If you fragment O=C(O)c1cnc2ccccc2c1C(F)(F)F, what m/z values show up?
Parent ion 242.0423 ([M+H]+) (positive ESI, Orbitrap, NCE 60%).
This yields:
+++ (30-100%): 198.0526 [C10H7F3N+] 178.0465 [C10H6F2N+] 154.0287 [C10H4NO+] 151.0355 148.0558 129.0573 [C9H7N+]
++ (5-30%): 214.0476 [C10H7F3NO+] 196.0369 [C10H5F3N+] 194.0413 [C10H6F2NO+] 176.0309 [C10H4F2N+] 169.0262 158.0402 [C10H5FN+] 145.0260 128.0495 [C9H6N+] 121.0449
+ (0-5%): 164.0508
